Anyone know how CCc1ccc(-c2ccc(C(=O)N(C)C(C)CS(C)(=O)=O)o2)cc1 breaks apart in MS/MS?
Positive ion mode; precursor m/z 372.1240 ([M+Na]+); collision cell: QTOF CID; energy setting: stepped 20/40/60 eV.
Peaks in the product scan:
128.062=5 = C10H8+, 143.086=35 = C11H11+, 199.076=24 = C13H11O2+, 270.149=75 = C17H20NO2+, 372.124=100 = C18H23NNaO4S+
